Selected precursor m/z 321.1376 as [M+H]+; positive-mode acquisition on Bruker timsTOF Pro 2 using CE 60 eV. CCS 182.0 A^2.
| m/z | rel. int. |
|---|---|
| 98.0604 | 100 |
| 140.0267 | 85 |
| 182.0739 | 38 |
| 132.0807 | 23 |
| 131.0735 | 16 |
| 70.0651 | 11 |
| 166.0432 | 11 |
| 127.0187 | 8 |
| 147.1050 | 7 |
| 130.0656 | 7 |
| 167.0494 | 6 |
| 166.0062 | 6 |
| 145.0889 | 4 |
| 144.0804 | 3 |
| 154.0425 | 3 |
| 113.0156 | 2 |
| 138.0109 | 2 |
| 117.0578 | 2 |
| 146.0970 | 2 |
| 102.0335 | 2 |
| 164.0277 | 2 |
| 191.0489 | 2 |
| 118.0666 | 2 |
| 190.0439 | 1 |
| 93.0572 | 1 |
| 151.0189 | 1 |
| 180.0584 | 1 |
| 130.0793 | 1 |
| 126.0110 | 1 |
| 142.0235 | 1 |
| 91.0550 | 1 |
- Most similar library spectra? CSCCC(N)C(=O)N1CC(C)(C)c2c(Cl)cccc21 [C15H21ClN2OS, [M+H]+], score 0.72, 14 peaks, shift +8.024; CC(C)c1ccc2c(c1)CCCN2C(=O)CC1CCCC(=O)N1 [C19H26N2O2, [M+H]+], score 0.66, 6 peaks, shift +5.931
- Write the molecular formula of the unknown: C17H21ClN2O2
- Fragment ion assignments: 182.0739 C10H13ClN+; 140.0267 C7H7ClN+; 98.0604 C5H8NO+
- Loss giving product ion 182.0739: C7H9NO2
- Structure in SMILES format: CC1(C)CN(C(=O)CC2CCCC(=O)N2)c2cccc(Cl)c21
